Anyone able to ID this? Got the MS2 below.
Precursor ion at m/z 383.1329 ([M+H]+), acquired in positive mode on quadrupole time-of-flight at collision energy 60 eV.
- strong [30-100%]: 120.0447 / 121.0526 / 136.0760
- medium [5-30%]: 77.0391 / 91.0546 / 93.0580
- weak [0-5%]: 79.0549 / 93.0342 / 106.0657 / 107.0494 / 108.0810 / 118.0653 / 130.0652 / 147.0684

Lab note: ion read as [M+H]+, so M = 383.1329 - 1.0073 = 382.1256 Da.
135 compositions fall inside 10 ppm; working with C17H17F3N4O3 (+0.9 ppm; RDBE 10).
Main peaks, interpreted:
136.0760 C8H10NO+, loss of C9H8F3N3O2
120.0447 C7H6NO+, loss of C10H12F3N3O2
108.0810 C7H10N+, loss of C10H8F3N3O3
91.0546 C7H7+, loss of C10H11F3N4O3
77.0391 C6H5+, loss of C11H13F3N4O3; phenyl
Annotation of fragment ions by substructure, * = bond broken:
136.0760 *CN(*)c1ccccc1OC
120.0447 *N(*)c1ccccc1OC
77.0391 *c1ccccc1*
Identified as 1-(2-methoxyphenyl)-5-oxo-N-[1-(2,2,2-trifluoroethyl)-1H-pyrazol-4-yl]pyrrolidine-3-carboxamide (C17H17F3N4O3); SMILES: COc1ccccc1N1CC(C(=O)Nc2cnn(CC(F)(F)F)c2)CC1=O
